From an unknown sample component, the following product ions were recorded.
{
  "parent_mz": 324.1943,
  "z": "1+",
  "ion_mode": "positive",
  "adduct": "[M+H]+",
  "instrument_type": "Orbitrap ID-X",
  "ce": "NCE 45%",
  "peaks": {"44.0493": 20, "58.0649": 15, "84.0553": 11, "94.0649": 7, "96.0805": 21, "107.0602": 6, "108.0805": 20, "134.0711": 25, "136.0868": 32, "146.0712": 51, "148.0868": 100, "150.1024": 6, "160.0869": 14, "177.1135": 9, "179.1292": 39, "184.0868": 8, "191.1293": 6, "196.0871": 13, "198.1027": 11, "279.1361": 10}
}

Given [M+H]+, one obtains M = 324.1943 - 1.0073 = 323.1870 Da.
Tolerance 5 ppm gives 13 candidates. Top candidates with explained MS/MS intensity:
C14H22FN7O +0.1 ppm, 92%
C16H25F4NO -0.6 ppm, 29%
C16H26ClN5 -2.0 ppm, 92%
C19H24F3N +2.9 ppm, 22%
C17H21N7 +3.7 ppm, 100%
Record: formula C17H21N7; mass accuracy +3.7 ppm; RDBE 11; chosen by fragment support.
My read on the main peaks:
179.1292 C9H15N4+, loss of C8H7N3
148.0868 C8H10N3+, loss of C9H12N4
146.0712 C8H8N3+, loss of C9H14N4
136.0868 C7H10N3+, loss of C10H12N4
134.0711 C7H8N3+, loss of C10H14N4
96.0805 C6H10N+, loss of C11H12N6
44.0493 C2H6N+, loss of C15H16N6
Possible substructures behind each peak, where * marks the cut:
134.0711 *N(*)c1ccc(C#N)c(C)n1
Solution: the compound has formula C17H21N7 and SMILES Cc1nc(C2CN(C)CC23CN(c2ccc(C#N)c(C)n2)C3)n[nH]1.
Remember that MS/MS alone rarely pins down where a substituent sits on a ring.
